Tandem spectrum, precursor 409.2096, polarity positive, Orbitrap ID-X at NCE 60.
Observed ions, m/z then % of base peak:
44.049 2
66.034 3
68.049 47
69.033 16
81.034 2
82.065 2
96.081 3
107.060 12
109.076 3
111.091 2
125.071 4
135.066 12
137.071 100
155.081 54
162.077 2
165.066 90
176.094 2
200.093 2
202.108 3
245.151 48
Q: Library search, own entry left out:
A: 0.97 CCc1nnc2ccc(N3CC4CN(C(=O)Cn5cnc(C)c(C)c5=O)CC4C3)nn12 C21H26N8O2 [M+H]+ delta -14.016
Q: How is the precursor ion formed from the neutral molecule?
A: [M+H]+
Q: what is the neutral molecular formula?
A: C20H24N8O2
Q: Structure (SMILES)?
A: Cc1ncn(CC(=O)N2CC3CN(c4ncnc5c4ncn5C)CC3C2)c(=O)c1C
